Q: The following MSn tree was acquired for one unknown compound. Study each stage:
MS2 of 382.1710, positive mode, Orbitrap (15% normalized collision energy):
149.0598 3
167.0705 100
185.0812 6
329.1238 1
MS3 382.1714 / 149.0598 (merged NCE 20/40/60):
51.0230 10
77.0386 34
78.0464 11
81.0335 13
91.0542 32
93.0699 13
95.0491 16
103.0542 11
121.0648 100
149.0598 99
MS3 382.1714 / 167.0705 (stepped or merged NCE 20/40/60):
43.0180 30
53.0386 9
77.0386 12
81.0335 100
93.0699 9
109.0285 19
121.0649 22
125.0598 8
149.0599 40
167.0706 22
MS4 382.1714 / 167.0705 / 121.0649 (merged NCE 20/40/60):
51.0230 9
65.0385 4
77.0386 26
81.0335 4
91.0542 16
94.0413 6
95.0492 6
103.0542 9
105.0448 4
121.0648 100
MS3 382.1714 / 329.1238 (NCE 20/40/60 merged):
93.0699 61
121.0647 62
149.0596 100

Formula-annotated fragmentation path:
C15H28NO10+, minus C6H19NO8 gives C9H9O2+
C15H28NO10+, minus C6H17NO7 gives C9H11O3+, minus CH2O2 gives C8H9O+
C15H28NO10+, minus H7NO2 gives C15H21O8+
Adduct: [M+NH4]+
Formula: C15H24O10
Class: Prenol lipids / Terpene glycosides
Name: Harpagide
Smiles: CC1(O)CC(O)C2(O)C=COC(OC3OC(CO)C(O)C(O)C3O)C12
